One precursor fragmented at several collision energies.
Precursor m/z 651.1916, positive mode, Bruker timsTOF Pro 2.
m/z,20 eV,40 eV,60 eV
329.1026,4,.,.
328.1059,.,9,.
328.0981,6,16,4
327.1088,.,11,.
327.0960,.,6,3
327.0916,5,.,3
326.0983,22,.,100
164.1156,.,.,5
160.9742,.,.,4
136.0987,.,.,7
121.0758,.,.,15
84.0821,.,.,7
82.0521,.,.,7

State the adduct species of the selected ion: [2M+H]+. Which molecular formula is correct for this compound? C14H19N3O2S2. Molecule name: N-({5H,6H,7H,8H-imidazo[1,2-a]pyridin-6-yl}methyl)-N,5-dimethylthiophene-2-sulfonamide. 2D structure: Cc1ccc(S(=O)(=O)N(C)CC2CCc3nccn3C2)s1.
